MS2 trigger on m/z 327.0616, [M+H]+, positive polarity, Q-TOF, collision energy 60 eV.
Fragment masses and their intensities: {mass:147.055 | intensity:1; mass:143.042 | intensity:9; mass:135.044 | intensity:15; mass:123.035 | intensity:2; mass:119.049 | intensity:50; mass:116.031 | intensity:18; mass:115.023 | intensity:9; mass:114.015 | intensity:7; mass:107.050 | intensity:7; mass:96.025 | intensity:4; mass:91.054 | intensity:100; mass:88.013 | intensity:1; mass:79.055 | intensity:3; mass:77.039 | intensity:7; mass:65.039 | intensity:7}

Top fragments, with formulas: 143.042 C6H5F2N2+, 119.049 C8H7O+, 116.031 C5H4F2N+, 114.015 C5H2F2N+, 107.050 C7H7O+, 96.025 C5H3FN+, 91.054 C7H7+, 77.039 C6H5+
Which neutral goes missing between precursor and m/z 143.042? C8H8O3S
Molecular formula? C14H12F2N2O3S
Which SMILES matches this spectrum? CN(c1ncc(F)cc1F)S(=O)(=O)c1ccc2c(c1)CCO2
